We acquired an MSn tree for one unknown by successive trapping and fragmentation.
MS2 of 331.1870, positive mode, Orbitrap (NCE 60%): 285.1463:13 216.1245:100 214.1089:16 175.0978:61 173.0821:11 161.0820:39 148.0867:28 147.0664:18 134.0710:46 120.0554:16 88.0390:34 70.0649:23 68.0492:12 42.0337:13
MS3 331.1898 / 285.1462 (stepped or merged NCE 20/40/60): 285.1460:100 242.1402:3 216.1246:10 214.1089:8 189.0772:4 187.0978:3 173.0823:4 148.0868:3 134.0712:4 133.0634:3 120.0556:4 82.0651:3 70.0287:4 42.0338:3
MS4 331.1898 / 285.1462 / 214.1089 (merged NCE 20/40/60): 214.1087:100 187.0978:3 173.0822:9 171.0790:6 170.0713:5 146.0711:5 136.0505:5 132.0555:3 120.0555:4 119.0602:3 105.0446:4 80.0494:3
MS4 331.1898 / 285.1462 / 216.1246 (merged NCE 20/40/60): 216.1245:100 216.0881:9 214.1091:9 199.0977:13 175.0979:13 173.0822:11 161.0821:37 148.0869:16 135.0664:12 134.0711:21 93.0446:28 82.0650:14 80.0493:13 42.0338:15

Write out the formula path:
C16H23N6O2+, minus C2H6O gives C14H17N6O+, minus C3H5NO gives C11H12N5+
C16H23N6O2+, minus C2H6O gives C14H17N6O+, minus C3H3NO gives C11H14N5+
1. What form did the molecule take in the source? [M+H]+
2. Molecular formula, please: C16H22N6O2
3. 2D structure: CCOC(=O)N1CCN(c2nccnc2-n2nc(C)cc2C)CC1
